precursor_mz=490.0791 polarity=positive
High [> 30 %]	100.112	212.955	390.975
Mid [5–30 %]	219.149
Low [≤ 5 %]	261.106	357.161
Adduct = [M+H]+
Neutral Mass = 489.0722
Formula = C22H24BrN3O3S
Fragments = 390.975 C16H12BrN2O3S+, 219.149 C13H19N2O+, 212.955 C8H6BrO2+, 100.112 C6H14N+
Groups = amide; methoxy; aniline nitrogen; benzene ring; aryl bromide
Smiles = COc1ccc(C(=O)NC(=S)Nc2ccccc2C(=O)NC2CCCCC2)cc1Br
Name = 3-bromo-N-[[2-(cyclohexylcarbamoyl)phenyl]carbamothioyl]-4-methoxybenzamide
Instrument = Orbitrap ID-X
Collision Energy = NCE 15%
